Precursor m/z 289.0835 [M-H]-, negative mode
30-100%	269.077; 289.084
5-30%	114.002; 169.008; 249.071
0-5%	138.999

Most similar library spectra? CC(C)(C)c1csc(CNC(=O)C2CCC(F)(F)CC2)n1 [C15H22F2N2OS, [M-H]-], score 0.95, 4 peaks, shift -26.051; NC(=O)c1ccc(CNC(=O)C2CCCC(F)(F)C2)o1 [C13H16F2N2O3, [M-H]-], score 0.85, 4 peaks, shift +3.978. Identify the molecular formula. C12H16F2N2O2S. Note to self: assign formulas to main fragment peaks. 269.077 C12H14FN2O2S-, 249.071 C12H13N2O2S-, 169.008 C6H5N2O2S-, 114.002 C4H4NOS-. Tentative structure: O=C(NCc1nc(CO)cs1)C1CCC(F)(F)CC1. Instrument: Bruker timsTOF Pro 2. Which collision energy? 20 eV. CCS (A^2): 166.1.
